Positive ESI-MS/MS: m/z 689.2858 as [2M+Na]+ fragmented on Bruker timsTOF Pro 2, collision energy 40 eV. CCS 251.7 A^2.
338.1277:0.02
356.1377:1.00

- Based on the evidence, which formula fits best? C20H19N3O2
- Fragment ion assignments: 356.1377 C20H19N3NaO2+
